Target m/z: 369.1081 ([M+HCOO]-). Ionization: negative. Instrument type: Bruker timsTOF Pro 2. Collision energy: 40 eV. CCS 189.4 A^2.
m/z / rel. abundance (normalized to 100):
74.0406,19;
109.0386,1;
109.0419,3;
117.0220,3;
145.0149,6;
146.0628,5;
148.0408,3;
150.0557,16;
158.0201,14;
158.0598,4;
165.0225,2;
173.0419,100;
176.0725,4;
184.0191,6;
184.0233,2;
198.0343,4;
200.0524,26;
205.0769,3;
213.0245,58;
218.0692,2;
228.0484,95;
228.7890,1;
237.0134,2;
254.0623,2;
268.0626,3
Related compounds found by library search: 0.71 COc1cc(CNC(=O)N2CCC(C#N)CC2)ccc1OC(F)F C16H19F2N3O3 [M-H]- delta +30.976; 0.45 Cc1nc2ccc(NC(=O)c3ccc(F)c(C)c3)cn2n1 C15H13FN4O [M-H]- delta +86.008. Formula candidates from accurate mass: C13H16F4N2O3 (+0.6 ppm), C14H20N4OS2 (+6.3 ppm), C12H22Cl2N4O2 (-6.4 ppm), C15H23ClF2OS (-8.4 ppm); 61 CHNOPSFCl formulas within 10 ppm. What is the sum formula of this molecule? C13H16F4N2O3. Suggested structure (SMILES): COc1cc(CNC(=O)N(C)CC(F)F)ccc1OC(F)F.
